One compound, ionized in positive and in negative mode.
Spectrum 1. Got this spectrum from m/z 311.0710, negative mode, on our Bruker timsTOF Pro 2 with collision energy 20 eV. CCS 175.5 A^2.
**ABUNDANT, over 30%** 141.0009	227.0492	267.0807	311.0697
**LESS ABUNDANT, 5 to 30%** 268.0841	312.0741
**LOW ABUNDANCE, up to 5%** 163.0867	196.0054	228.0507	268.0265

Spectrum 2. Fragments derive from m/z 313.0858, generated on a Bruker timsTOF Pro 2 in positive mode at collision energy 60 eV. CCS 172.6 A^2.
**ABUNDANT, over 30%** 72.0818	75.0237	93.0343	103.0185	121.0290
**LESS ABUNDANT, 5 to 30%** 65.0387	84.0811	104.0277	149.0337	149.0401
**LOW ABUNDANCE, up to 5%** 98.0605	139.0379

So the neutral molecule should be 312.0783 from 311.0710 as [M-H]-; 312.0785 from 313.0858 as [M+H]+.
Question: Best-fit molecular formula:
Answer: C13H16N2O5S
Question: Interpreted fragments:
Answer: from the [M+H]+ precursor, 121.0290 C7H5O2+; 103.0185 C7H3O+; 93.0343 C6H5O+; 75.0237 C6H3+; 72.0818 C4H10N+
Question: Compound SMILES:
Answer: CN(C(=O)CNS(=O)(=O)c1ccc(C(=O)O)cc1)C1CC1
